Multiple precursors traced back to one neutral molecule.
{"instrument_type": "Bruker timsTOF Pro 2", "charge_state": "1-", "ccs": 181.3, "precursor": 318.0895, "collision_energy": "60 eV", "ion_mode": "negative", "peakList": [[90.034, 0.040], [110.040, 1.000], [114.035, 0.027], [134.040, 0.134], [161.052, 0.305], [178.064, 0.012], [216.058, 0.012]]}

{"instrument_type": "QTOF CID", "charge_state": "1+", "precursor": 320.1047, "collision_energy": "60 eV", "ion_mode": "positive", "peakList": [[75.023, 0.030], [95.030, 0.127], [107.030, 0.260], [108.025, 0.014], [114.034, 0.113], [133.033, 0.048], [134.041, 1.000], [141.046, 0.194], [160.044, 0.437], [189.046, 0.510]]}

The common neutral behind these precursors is 319.0968 from 318.0895 as [M-H]-; 319.0974 from 320.1047 as [M+H]+.
- Proposed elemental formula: C15H14FN3O4
- Write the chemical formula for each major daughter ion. from the [M+H]+ precursor, 189.046 C10H6FN2O+, 160.044 C9H5FN2+, 95.030 C6H4F+
- Assigned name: 1-[1-(4-fluorophenyl)-1H-pyrazole-3-carbonyl]-3-hydroxypyrrolidine-3-carboxylic acid
- Structure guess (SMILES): O=C(c1ccn(-c2ccc(F)cc2)n1)N1CCC(O)(C(=O)O)C1
